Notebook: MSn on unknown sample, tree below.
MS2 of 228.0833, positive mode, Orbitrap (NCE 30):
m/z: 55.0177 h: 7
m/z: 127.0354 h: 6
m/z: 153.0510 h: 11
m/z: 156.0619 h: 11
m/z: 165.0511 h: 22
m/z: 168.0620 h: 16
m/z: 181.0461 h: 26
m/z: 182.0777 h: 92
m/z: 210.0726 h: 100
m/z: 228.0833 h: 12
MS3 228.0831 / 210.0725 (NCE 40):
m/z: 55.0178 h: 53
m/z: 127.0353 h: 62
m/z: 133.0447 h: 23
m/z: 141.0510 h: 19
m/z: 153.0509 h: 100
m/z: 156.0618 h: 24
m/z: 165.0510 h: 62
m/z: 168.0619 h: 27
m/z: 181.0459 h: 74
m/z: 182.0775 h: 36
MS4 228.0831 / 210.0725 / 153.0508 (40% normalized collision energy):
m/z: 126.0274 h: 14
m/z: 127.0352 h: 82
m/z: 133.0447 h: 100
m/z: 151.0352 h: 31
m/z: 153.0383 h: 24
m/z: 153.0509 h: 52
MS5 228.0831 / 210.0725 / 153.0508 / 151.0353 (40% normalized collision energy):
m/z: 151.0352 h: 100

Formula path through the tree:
C11H12F2NO2+, minus H2O gives C11H10F2NO+, minus C2H3NO gives C9H7F2+, minus H2 gives C9H5F2+
{"adduct": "[M+H]+", "formula": "C11H11F2NO2", "name": "(3S,4R)-4-(2,4-DIFLUOROPHENYL)PYRROLIDINE-3-CARBOXYLIC ACID", "smiles": "O=C(O)C1CNCC1c1ccc(F)cc1F"}
